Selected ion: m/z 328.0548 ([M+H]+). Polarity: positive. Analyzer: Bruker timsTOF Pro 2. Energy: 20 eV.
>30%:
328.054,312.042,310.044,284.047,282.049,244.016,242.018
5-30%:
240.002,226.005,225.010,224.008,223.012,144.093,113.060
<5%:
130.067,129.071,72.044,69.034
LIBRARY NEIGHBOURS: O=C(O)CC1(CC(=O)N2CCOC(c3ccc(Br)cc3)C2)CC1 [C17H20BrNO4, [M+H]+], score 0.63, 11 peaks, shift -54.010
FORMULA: C14H18BrNO3
NEUTRAL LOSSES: H2O (water) to 310.044
NAME: 1-[2-(2-bromophenyl)morpholin-4-yl]-2-hydroxy-2-methylpropan-1-one
SMILES: CC(C)(O)C(=O)N1CCOC(c2ccccc2Br)C1
